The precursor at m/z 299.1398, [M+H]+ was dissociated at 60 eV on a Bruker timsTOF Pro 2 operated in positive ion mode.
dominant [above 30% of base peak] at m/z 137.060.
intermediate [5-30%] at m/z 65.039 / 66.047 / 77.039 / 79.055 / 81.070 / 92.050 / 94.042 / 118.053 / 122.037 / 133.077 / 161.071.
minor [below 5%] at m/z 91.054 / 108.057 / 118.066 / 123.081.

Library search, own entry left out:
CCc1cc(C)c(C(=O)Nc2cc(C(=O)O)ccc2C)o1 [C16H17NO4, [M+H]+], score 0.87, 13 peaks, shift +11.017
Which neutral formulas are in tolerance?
C9H20ClFN6O2 (+1.7 ppm), C17H18N2O3 (+2.6 ppm), C16H23ClO3 (-3.5 ppm), C9H22N4O5S (+4.8 ppm), C11H20F2N2O5 (-5.0 ppm); 33 CHNOPSFCl formulas within 10 ppm
Identify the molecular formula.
C17H18N2O3
Best-matching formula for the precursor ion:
C17H19N2O3+
MS2 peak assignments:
137.060 C8H9O2+, 133.077 C8H9N2+, 79.055 C6H7+
Can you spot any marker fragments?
77.039 = phenyl
Structure, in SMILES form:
CCc1cc(C)c(C(=O)N2CC(=O)N(C)c3ccccc32)o1
